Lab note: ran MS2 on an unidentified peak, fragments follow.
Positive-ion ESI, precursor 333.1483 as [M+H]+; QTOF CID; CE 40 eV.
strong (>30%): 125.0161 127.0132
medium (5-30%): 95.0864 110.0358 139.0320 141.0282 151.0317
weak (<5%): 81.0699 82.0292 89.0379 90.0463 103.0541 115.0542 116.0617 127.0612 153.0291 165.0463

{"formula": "C17H21ClN4O", "smiles": "Cc1n[nH]nc1C(=O)NC(c1cccc(Cl)c1)C1CCCCC1"}
